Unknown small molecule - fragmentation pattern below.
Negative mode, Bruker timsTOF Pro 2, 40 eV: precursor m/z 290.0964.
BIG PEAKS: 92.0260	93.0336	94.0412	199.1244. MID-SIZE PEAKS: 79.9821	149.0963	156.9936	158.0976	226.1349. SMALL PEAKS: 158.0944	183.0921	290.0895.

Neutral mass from [M-H]-: 290.0964 + 1.0073 = 291.1037 Da.
10 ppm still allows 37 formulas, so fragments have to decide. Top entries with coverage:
C14H17N3O2S -1.6 ppm, 100%
C9H15ClFN7O +9.0 ppm, 96%
C8H15FN7O2P +9.6 ppm, 97%
Going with C14H17N3O2S here - most fragments fit it, -1.6 ppm off, RDBE 8.
Taking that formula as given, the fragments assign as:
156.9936 C4H3N3O2S-, loss of C10H13
94.0412 C4H4N3-, loss of C10H12O2S
92.0260 C4H2N3-, loss of C10H14O2S
79.9821 H2NO2S-, loss of C14H14N2
These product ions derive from Cc1c(C)cc(C)c(C)c1S(=O)(=O)Nc1cnccn1, molecular formula C14H17N3O2S.
